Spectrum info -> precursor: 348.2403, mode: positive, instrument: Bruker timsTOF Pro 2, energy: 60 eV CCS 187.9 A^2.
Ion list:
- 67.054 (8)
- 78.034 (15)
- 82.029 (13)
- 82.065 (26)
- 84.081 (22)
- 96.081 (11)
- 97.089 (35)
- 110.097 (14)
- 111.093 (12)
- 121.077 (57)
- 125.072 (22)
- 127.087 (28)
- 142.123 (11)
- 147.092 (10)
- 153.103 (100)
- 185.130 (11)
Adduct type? [M+H]+. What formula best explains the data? C18H29N5O2. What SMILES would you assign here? COCCN1CCCC1CNC(=O)N1CCN(c2ccccn2)CC1.
